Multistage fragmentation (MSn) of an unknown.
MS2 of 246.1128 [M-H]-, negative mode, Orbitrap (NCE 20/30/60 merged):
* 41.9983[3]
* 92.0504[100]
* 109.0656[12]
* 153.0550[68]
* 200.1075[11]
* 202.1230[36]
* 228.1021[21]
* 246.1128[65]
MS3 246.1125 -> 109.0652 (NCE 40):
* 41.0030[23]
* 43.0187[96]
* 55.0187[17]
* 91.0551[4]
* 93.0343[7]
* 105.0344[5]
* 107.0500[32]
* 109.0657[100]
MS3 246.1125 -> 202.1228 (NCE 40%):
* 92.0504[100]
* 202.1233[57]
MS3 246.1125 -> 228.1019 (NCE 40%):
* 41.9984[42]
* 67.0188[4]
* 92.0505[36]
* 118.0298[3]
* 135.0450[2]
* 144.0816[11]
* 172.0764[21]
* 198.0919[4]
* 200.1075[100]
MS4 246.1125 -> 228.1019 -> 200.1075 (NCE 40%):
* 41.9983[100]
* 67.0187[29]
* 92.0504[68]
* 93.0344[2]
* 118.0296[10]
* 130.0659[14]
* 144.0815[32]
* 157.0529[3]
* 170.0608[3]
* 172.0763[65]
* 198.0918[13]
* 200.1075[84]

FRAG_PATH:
C14H16NO3- -(C7H7NO2)-> C7H9O-
C14H16NO3- -(CO2)-> C13H16NO-
C14H16NO3- -(H2O)-> C14H14NO2- -(CO)-> C13H14NO-
What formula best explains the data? C14H17NO3. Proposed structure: O=C(O)C1CCCCC1C(=O)Nc1ccccc1. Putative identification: 2-(phenylcarbamoyl)cyclohexane-1-carboxylic Acid.
